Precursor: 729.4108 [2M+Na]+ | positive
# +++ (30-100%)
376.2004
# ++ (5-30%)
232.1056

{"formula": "C21H27N3O2", "name": "3-(5-cyclopentyl-1,3,4-oxadiazol-2-yl)-N-(1-methyl-1,2,3,4-tetrahydronaphthalen-1-yl)propanamide", "smiles": "CC1(NC(=O)CCc2nnc(C3CCCC3)o2)CCCc2ccccc21", "instrument": "Bruker timsTOF Pro 2", "collision_energy": "20/40/60 eV combined", "ccs": "267.6"}
